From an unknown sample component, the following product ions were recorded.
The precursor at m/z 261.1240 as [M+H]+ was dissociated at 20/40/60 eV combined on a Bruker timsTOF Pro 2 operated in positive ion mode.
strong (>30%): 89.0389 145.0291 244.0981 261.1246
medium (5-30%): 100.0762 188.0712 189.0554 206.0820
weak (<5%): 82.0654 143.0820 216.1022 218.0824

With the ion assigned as [M+H]+, the free molecule has mass 261.1240 - 1.0073 = 260.1167.
There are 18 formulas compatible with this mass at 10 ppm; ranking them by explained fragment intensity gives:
C14H16N2O3 +2.4 ppm, 99%
C7H13FN8O2 +8.4 ppm, 74%
C8H17N6O2P +6.4 ppm, 71%
C6H18ClFN6O2 +1.3 ppm, 67%
C12H18F2N2S +3.3 ppm, 46%
Under C14H16N2O3, m/z 189.0554 reads as C11H9O3+; under C7H13FN8O2 it has no valid formula.
Selected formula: C14H16N2O3 (error +2.4 ppm, RDBE 8).
So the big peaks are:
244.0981 C14H14NO3+, loss of ammonia (H3N)
206.0820 C11H12NO3+, loss of C3H5N
189.0554 C11H9O3+, loss of C3H8N2
188.0712 C11H10NO2+, loss of C3H7NO
145.0291 C9H5O2+, loss of C5H12N2O
143.0820 C6H11N2O2+, loss of C8H6O
100.0762 C5H10NO+, loss of C9H7NO2; methylene-morpholinium
89.0389 C7H5+, loss of C7H12N2O3
Annotation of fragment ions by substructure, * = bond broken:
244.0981 *CC1CN(C(=O)c2cc3ccccc3o2)CCO1
206.0820 *OCCN(*)C(=O)c1cc2ccccc2o1
145.0291 *C(=O)c1cc2ccccc2o1
143.0820 *C(=O)N1CCOC(CN)C1
Identification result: 1-[4-(1-benzofuran-2-carbonyl)morpholin-2-yl]methanamine (C14H16N2O3) with SMILES NCC1CN(C(=O)c2cc3ccccc3o2)CCO1.
